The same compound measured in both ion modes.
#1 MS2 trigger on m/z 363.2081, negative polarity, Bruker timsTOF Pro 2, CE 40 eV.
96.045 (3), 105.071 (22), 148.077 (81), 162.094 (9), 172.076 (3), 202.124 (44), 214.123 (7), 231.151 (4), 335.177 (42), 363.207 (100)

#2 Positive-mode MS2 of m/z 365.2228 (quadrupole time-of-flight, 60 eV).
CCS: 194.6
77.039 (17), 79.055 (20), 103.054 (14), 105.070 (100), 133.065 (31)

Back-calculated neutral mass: 364.2154 from 363.2081 as [M-H]-, 364.2155 from 365.2228 as [M+H]+.
{"formula": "C23H28N2O2", "fragments": "from the [M+H]+ precursor, 133.065 C9H9O+, 105.070 C8H9+, 103.054 C8H7+, 77.039 C6H5+", "smiles": "c1ccc(C(=O)N2CCC(C)(NC(=O)c3cccc(C)c3C)C2)c(C)c1C"}
